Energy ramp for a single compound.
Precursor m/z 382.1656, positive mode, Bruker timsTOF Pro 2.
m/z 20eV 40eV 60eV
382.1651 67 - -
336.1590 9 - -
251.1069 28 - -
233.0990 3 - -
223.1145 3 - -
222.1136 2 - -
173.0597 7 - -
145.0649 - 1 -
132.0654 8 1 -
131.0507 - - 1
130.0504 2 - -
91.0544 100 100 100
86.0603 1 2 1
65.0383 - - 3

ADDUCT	[M+H]+
FORMULA	C22H23NO5
SMILES	O=C(O)C1CN(C(=O)C2CC2c2ccc(OCc3ccccc3)cc2)CCO1
